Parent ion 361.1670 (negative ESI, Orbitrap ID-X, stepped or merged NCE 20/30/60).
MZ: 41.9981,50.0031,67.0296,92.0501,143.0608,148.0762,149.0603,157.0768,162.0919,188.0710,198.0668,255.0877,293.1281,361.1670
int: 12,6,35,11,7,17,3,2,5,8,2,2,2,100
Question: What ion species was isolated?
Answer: [M-H]-
Question: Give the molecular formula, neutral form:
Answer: C21H22N4O2
Question: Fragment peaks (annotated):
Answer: 188.0710 C11H10NO2-; 162.0919 C10H12NO-; 148.0762 C9H10NO-; 143.0608 C9H7N2-; 67.0296 C3H3N2-; 50.0031 C3N-; 41.9981 CNO-
Question: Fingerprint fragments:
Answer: 41.9981 = cyanate
Question: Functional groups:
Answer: amide; benzene ring; imidazole
Question: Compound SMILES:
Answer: Cc1cc(C)cc(C(=O)NCC(=O)NCc2ccccc2-n2ccnc2)c1
